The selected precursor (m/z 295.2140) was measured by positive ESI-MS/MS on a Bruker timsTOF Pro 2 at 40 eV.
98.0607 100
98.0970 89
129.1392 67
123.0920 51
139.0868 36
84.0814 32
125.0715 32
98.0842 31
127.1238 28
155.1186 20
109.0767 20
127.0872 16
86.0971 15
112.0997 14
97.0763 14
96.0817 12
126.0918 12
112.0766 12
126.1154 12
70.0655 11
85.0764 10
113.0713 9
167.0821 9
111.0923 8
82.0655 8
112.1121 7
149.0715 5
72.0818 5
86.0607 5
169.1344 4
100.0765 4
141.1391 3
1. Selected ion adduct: [M+H]+
2. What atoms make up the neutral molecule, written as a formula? C15H26N4O2
3. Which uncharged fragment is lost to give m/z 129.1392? C8H10N2O2
4. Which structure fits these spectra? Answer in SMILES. CCC1CN(C)CCN1C(=O)COc1c(C)nn(C)c1C
